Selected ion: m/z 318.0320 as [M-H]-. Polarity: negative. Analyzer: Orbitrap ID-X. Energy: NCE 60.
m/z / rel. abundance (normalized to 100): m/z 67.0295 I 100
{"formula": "C14H11Cl2N5", "precursor_ion": "C14H10Cl2N5-", "fragments": "67.0295 C3H3N2-", "rdbe": "11", "smiles": "Clc1ccc(CNc2cc(-n3ccnc3)ncn2)c(Cl)c1"}
